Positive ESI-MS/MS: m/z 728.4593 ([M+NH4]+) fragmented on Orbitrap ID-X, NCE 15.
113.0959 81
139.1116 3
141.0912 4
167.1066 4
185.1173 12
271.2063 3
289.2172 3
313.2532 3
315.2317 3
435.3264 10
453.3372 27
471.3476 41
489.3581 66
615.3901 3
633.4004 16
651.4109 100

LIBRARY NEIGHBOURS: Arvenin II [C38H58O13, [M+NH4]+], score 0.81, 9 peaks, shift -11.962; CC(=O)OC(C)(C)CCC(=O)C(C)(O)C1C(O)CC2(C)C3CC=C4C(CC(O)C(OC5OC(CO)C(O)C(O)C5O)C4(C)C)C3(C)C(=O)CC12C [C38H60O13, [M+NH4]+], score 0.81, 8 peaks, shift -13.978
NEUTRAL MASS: 710.4241
FORMULA: C38H62O12
FRAGMENTS: 651.4109 C36H59O10+; 489.3581 C30H49O5+; 471.3476 C30H47O4+; 453.3372 C30H45O3+; 113.0959 C7H13O+
SMILES: CC(=O)OC1CC2(C)C3CC=C4C(CC(OC5OC(CO)C(O)C(O)C5O)C(O)C4(C)C)C3(C)CCC2(C)C1C(C)(O)C(=O)CCC(C)(C)O
